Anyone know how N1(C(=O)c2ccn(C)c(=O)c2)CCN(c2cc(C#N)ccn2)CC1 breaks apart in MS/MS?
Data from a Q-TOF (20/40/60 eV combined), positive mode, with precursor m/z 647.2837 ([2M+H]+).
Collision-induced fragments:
over 30%: m/z 136.040 [C7H6NO2+]	324.146 [C17H18N5O2+]
5 to 30%: m/z 108.044 [C6H6NO+]
up to 5%: m/z 80.050 [C5H6N+]	179.083 [C9H11N2O2+]
Ion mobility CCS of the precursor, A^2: 240.4
